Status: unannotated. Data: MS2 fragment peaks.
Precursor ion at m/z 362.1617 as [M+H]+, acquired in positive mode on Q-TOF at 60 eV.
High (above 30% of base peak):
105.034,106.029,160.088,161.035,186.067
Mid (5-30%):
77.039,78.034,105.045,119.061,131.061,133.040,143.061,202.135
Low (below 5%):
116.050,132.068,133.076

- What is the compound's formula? C20H19N5O2
- Functional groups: amide, benzene ring, furan, imidazole, pyrazole
- Structure, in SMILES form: C(C)Cn1ccnc1-c1cccc(NC(=O)c2cc(-c3ccco3)[nH]n2)c1
